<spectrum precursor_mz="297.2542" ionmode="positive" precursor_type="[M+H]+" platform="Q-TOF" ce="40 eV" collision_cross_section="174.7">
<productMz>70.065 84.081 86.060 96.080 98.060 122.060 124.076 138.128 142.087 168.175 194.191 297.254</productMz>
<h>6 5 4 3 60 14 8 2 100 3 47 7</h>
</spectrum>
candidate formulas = C17H32N2O2 (+1.8 ppm), C10H29FN8O (+7.0 ppm)
formula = C17H32N2O2
diagnostic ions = 70.065 = pyrrolinium (proline/pyrrolidine immonium)
smiles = CC(C)(C)C1CCCN(CC(O)CN2CCCC2=O)CC1
